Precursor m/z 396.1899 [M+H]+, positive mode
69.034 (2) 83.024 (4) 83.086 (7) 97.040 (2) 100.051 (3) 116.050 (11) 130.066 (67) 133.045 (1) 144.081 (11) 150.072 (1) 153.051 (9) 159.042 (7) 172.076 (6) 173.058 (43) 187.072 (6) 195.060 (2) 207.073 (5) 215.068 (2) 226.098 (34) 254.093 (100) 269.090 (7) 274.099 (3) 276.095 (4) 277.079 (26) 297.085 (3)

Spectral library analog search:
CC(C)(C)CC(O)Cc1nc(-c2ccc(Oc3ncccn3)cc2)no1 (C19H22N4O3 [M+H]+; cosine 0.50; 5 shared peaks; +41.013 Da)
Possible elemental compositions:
C21H28F2NO2P (+0.1 ppm), C15H27F6N3S (-0.9 ppm), C20H24F3N3O2 (+1.4 ppm), C18H32ClFNO3P (+8.6 ppm); 84 CHNOPSFCl formulas within 10 ppm
Which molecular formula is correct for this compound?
C20H24F3N3O2
Substructures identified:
amide, benzene ring, trifluoromethyl
Putative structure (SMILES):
CC(Cc1nc(CC(=O)NC2CCCCC2)no1)c1cccc(C(F)(F)F)c1
Structure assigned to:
N-cyclohexyl-2-(5-{2-[3-(trifluoromethyl)phenyl]propyl}-1,2,4-oxadiazol-3-yl)acetamide
Instrument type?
Bruker timsTOF Pro 2
Collision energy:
40 eV
Collision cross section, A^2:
188.8
